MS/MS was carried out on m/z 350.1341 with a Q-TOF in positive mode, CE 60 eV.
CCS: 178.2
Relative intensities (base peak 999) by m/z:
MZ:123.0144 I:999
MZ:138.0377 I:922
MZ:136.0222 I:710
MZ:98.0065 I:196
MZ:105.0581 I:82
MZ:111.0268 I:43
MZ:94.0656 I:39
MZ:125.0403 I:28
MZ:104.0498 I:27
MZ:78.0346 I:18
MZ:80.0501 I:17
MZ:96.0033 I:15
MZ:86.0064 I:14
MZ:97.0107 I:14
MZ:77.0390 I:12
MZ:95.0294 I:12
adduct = [M+H]+
neutral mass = 349.1260
precursor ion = C17H21FN3O2S+
fragments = 138.0377 C7H8NS+
formula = C17H20FN3O2S
rdbe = 9
groups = urea, benzene ring, thiazole, aryl fluoride
smiles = c1c(F)cccc1OCC(C)NC(=O)NC(c1nccs1)C1CC1
